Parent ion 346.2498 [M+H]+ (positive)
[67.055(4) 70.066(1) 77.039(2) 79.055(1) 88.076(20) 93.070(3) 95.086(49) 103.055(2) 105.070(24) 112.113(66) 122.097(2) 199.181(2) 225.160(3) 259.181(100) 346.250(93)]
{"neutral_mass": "345.2416", "candidate_formulas": "C17H32FN3O3 (-0.7 ppm), C20H31N3O2 (+2.6 ppm), C15H32ClN7 (+5.1 ppm), C15H31F4N3O (+6.4 ppm), C13H28FN9O (+7.1 ppm); 14 CHNOPSFCl formulas within 10 ppm", "formula": "C20H31N3O2", "name": "1-{[1-(morpholin-4-yl)cyclohexyl]methyl}-3-(2-phenylethyl)urea", "smiles": "O=C(NCCc1ccccc1)NCC1(N2CCOCC2)CCCCC1", "instrument": "Bruker timsTOF Pro 2", "collision_energy": "20/40/60 eV combined", "ccs": "180.8"}
